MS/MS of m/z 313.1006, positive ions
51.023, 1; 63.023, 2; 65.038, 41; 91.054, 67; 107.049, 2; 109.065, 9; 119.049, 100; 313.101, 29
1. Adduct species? [M+H]+
2. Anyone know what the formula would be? C17H16N2O2S
3. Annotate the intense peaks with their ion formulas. 119.049 C8H7O+; 91.054 C7H7+
4. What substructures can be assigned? amide, benzene ring, thiazole
5. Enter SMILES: CCOc1ccc2nc(NC(=O)c3ccccc3C)sc2c1
6. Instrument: Orbitrap ID-X, MSn scans merged into one pseudo-MS2
7. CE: merged NCE 20/30/40/60
